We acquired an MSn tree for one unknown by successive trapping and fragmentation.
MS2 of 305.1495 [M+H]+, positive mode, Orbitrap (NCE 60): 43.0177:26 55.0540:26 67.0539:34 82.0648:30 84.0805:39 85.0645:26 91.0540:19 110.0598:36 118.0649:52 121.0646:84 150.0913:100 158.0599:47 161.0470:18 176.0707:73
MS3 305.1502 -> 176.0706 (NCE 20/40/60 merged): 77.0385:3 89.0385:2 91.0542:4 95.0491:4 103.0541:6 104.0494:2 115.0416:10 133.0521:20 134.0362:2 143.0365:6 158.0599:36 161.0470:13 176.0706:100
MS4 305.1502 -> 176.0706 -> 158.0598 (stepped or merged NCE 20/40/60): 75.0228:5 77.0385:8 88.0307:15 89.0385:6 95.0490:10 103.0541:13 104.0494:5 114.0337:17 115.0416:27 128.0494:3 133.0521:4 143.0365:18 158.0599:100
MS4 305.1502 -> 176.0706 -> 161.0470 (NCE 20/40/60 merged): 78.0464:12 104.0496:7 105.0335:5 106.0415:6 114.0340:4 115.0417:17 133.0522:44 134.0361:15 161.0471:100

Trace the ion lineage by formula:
C16H21N2O4+ -(C6H11NO2)-> C10H10NO2+ -(H2O)-> C10H8NO+
C16H21N2O4+ -(C6H11NO2)-> C10H10NO2+ -(CH3)-> C9H7NO2+
Question: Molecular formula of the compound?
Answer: C16H20N2O4
Question: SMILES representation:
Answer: COc1cccc(CC2NC(=O)N(C3CCOC3C)C2=O)c1
